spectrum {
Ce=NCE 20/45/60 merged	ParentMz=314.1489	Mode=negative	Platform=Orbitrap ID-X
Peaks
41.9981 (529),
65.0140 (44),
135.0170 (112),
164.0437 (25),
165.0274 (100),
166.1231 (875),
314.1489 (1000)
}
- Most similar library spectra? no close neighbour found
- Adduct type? [M-H]-
- So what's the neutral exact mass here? 315.1558
- Identify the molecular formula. C15H20F3N3O
- MS2 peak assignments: 166.1231 C10H16NO-; 135.0170 C4H2F3N2-; 65.0140 C3HN2-; 41.9981 CNO-
- Any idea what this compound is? 2-cyclohexyl-N-{[4-(trifluoromethyl)-1H-imidazol-2-yl]methyl}cyclopropane-1-carboxamide
- Give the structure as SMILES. [nH]1c(C(F)(F)F)cnc1CNC(=O)C1CC1C1CCCCC1
